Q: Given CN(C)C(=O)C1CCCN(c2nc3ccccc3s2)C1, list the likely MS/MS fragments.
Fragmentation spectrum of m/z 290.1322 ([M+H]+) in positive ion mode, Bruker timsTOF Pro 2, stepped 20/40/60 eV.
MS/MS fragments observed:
Tall (30-100%) | 152.017 245.075 [C13H13N2OS+] 290.133 [C15H20N3OS+]
Medium (5-30%) | 67.054 [C5H7+] 94.065 [C6H8N+] 109.011 136.022 [C7H6NS+] 149.028 162.038 [C9H8NS+] 163.033 [C8H7N2S+] 175.033 [C9H7N2S+] 189.049 [C10H9N2S+] 217.080 [C12H13N2S+] 227.064 [C13H11N2S+]
Short (0-5%) | 92.050 [C6H6N+] 124.022 134.006 [C7H4NS+] 151.032 [C7H7N2S+] 187.034 [C10H7N2S+] 247.073
CCS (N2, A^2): 162.4
